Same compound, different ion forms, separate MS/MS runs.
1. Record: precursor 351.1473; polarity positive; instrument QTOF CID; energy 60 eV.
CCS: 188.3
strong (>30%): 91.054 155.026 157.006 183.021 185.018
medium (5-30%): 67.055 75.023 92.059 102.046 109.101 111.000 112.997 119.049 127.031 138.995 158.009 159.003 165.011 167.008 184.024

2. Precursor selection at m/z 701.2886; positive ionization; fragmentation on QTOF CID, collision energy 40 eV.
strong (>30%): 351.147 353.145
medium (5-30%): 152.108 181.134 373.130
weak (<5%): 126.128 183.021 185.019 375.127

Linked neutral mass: 350.1400 from 351.1473 as [M+H]+; 350.1407 from 701.2886 as [2M+H]+
formula: C18H23ClN2O3
fragments: from the [M+H]+ precursor, 183.021 C9H8ClO2+, 165.011 C9H6ClO+, 157.006 C7H6ClO2+, 155.026 C8H8ClO+, 91.054 C7H7+
smiles: O=C(NCc1cc(Cl)c2c(c1)OCCO2)N1CCC2(CCCC2)C1
name: N-[(8-chloro-2,3-dihydro-1,4-benzodioxin-6-yl)methyl]-2-azaspiro[4.4]nonane-2-carboxamide
